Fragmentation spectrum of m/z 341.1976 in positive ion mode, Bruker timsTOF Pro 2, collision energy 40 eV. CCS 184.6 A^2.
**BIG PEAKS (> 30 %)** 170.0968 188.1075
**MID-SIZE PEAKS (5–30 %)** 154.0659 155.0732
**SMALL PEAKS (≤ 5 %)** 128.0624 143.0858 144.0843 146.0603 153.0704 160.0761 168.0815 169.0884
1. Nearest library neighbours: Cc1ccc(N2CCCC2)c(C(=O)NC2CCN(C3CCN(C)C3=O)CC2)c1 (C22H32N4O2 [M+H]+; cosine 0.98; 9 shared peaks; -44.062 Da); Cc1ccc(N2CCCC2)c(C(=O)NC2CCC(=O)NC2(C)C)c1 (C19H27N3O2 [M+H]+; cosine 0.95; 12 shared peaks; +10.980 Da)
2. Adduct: [M+H]+
3. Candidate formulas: C19H24N4O2 (+1.2 ppm), C14H24F4N4O (+5.0 ppm), C16H34ClO3P (-9.1 ppm); 38 CHNOPSFCl formulas within 10 ppm
4. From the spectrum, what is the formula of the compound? C19H24N4O2
5. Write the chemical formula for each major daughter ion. 188.1075 C12H14NO+, 170.0968 C12H12N+, 155.0732 C11H9N+
6. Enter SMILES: Cc1ccc(N2CCCC2)c(C(=O)NC2CC(O)C2n2cccn2)c1
